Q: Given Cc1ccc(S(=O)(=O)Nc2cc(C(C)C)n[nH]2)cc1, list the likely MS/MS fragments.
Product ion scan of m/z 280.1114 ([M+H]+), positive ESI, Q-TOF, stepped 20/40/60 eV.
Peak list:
80.050;8 = C5H6N+
81.058;3
83.061;2
91.055;13 = C7H7+
93.045;3 = C5H5N2+
110.072;65 = C5H8N3+
124.087;14 = C6H10N3+
125.095;25
133.077;5
139.022;4 = C7H7OS+
145.077;11
172.089;7
187.124;6
214.134;26
262.102;4 = C13H16N3OS+
280.112;100 = C13H18N3O2S+
